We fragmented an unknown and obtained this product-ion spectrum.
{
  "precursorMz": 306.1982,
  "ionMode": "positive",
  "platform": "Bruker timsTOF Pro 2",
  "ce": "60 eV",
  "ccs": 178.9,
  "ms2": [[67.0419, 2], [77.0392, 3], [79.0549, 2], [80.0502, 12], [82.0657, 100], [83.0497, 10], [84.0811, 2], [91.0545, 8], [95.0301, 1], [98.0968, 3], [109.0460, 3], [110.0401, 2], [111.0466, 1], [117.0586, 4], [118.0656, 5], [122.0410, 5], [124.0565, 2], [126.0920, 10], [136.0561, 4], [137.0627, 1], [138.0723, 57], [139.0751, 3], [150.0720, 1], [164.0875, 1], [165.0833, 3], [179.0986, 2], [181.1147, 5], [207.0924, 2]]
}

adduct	[M+H]+
formula	C17H24FN3O
smiles	O=C(CC1CCNCC1)N1CCN(c2ccccc2F)CC1
name	1-[4-(2-fluorophenyl)piperazin-1-yl]-2-(piperidin-4-yl)ethan-1-one
